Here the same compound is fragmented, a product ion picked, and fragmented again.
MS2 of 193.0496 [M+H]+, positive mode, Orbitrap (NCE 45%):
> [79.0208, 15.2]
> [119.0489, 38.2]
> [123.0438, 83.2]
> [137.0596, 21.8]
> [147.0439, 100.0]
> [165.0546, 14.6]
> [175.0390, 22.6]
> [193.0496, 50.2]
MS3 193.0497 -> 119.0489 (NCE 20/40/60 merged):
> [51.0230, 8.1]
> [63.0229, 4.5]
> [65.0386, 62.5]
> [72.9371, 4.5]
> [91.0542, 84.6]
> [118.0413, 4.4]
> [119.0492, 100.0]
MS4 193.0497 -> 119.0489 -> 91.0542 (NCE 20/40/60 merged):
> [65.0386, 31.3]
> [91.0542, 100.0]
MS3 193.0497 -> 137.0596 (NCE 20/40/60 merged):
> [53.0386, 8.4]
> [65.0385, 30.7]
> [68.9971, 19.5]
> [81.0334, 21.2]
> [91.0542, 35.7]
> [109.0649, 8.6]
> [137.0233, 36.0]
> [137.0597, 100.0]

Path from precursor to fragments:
C10H9O4+ -(C2O2)-> C8H9O2+
Determine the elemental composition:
C10H8O4
To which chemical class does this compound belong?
Naphthalenes / Naphthols and derivatives
Structure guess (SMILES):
Oc1cc(O)c2c(O)cc(O)cc2c1
Compound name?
1,3,6,8-Tetrahydroxynaphthalene
Anyone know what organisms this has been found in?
Aspergillus fumigatus, Aspergillus flavus
